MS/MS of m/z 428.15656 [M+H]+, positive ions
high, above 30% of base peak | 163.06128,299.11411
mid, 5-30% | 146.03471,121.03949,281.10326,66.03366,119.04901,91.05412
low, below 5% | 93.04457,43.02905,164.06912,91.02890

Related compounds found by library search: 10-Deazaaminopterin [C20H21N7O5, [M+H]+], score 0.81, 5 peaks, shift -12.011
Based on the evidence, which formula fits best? C20H21N5O6
Can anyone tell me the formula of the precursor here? C20H22N5O6+
Annotated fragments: 281.10326 C15H13N4O2+, 163.06128 C7H7N4O+, 146.03471 C7H4N3O+
Peaks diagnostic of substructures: 91.05412 = benzyl/tropylium
Q: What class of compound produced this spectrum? Organic acids and derivatives > Carboxylic acids and derivatives > Amino acids, peptides, and analogues
Canonical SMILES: O=C(O)C(CCC(=O)O)NC(=O)c1ccc(CCc2c[nH]c3[nH]c(N)nc(=O)c23)cc1
Instrument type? Orbitrap ID-X, MSn scans merged into one pseudo-MS2
Which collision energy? stepped or merged NCE 20/30/40/60
